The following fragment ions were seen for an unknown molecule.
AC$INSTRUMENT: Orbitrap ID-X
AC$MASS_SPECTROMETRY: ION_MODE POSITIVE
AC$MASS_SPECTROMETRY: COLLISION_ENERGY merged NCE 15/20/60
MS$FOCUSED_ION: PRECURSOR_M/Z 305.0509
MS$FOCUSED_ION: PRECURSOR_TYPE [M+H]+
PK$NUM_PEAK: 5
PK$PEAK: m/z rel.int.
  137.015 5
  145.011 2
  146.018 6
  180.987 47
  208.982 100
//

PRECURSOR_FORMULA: C15H14ClN2OS+. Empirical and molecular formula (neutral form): C15H13ClN2OS. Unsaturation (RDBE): 10. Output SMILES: c1(C)ccc2c(Cl)c(C(=O)n3nc(C)cc3C)sc2c1.
